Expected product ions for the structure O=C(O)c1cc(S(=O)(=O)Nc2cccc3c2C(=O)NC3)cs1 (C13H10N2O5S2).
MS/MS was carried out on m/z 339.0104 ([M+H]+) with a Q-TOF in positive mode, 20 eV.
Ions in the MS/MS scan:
>30%: 321.000 [C13H9N2O4S2+], 148.064 [C8H8N2O+]
5-30%: 339.011 [C13H11N2O5S2+], 322.998, 211.018 [C8H7N2O3S+]
<5%: 303.996 [C13H8N2O3S2+], 190.948 [C5H3O4S2+], 147.056 [C8H7N2O+]
Ion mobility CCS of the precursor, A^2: 169.6
